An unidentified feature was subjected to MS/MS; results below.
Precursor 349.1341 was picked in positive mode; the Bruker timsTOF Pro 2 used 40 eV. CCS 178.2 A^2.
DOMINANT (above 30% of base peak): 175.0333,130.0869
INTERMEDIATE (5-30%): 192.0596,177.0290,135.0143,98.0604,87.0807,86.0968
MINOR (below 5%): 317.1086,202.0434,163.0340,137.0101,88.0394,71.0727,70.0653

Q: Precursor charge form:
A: [M+H]+
Q: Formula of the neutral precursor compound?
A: C16H20N4O3S
Q: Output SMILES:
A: COC(=O)NC(C(=O)NCc1nc(-c2ccccn2)cs1)C(C)C
